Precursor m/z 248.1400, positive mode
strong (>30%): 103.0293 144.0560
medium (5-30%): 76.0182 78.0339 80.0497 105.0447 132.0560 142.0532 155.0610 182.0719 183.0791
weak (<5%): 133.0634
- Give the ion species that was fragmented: [M+H]+
- What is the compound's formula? C13H17N3O2
- Major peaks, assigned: 182.0719 C11H8N3+, 144.0560 C8H6N3+, 142.0532 C9H6N2+, 132.0560 C7H6N3+, 105.0447 C6H5N2+, 103.0293 C6H3N2+, 78.0339 C5H4N+, 76.0182 C5H2N+
- Structure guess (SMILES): COCC1CC(OC)CN1c1ncccc1C#N
- Name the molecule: 2-[(2S,4S)-4-methoxy-2-(methoxymethyl)pyrrolidin-1-yl]pyridine-3-carbonitrile
- MS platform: Bruker timsTOF Pro 2
- Which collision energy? 60 eV
- CCS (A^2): 154.0
